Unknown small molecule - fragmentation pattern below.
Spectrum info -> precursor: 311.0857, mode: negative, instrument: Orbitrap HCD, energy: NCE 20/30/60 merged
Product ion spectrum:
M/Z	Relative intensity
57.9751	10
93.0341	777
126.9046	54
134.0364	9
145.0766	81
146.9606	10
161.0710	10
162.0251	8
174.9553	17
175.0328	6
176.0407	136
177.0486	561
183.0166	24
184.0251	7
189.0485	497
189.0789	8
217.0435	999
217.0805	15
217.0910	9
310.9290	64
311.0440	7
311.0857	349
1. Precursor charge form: [M-H]-
2. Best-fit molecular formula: C17H16N2O2S
3. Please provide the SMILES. c1(C(=O)CSc2nc3cc(C)c(C)cc3[nH]2)ccc(O)cc1
